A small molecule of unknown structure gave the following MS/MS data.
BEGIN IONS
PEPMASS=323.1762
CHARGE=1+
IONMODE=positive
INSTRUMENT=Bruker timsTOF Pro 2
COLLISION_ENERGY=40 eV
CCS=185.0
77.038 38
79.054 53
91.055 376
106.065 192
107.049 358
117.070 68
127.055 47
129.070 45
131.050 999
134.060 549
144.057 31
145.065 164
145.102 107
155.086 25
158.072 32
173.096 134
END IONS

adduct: [M+H]+
neutral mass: 322.1681
precursor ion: C20H23N2O2+
formula: C20H22N2O2
rdbe: 11
smiles: O=C(CCc1ccccn1)NC1CC2(CCC2)Oc2ccccc21
